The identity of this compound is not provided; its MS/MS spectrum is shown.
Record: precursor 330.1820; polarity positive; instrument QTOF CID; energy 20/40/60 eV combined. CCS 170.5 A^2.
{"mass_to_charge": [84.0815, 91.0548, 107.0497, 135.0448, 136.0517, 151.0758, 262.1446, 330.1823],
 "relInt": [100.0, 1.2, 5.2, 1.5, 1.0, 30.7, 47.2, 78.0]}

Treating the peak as [M+H]+ leaves a neutral of 330.1820 - 1.0073 = 329.1747 Da.
10 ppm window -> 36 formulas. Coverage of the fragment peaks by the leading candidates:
C11H23N9OS +0.3 ppm, 100%
C15H24FN3O4 -1.1 ppm, 100%
C18H23N3O3 +2.4 ppm, 100%
Equal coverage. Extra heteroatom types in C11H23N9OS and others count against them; C18H23N3O3 stands (+2.4 ppm, RDBE 9).
Consistent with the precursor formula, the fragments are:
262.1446 C15H20NO3+, loss of C3H4N2
151.0758 C9H11O2+, loss of C9H13N3O
107.0497 C7H7O+, loss of C11H17N3O2; hydroxybenzyl
84.0815 C5H10N+, loss of C13H14N2O3; tetrahydropyridinium (piperidine type)
Bond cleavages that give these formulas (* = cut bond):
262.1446 *C1CCCN(C(=O)Cc2ccc(OC)c(OC)c2)C1
151.0758 *Cc1ccc(OC)c(OC)c1
84.0815 *C1CCCN(*)C1
The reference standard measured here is 2-(3,4-dimethoxyphenyl)-1-[3-(1H-imidazol-1-yl)piperidin-1-yl]ethan-1-one, C18H23N3O3, COc1ccc(CC(=O)N2CCCC(n3ccnc3)C2)cc1OC.
